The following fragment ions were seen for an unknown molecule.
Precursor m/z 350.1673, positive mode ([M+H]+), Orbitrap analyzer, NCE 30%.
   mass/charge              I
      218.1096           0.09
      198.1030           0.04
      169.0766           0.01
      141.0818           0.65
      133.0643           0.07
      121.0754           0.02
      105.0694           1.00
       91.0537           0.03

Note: [M+H]+ assumed; M = 350.1673 - 1.0073 = 349.1600 Da.
5 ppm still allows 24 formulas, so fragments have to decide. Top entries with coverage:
C18H21F2N3O2 -0.5 ppm, 100%
C21H20FN3O +2.8 ppm, 100%
C15H22F3N3O3 -3.7 ppm, 98%
C11H18F3N9O +4.0 ppm, 99%
Coverage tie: C18H21F2N3O2 and C21H20FN3O. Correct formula C18H21F2N3O2, mass error -0.5 ppm, RDBE 9.
Formulas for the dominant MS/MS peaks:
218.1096 C9H14F2N3O+, loss of C9H8O
198.1030 C12H12N3+, loss of C6H10F2O2
141.0818 C7H10FN2+, loss of C11H12FNO2
133.0643 C9H9O+, loss of C9H13F2N3O
105.0694 C8H9+, loss of C10H13F2N3O2
Fragment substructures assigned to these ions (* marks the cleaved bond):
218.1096 *NCc1nc(C2CCC(F)(F)CC2)no1
133.0643 *C(=O)CCc1ccccc1
105.0694 *CCc1ccccc1
We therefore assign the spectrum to O=C(CCc1ccccc1)NCc1nc(C2CCC(F)(F)CC2)no1, a compound of formula C18H21F2N3O2.
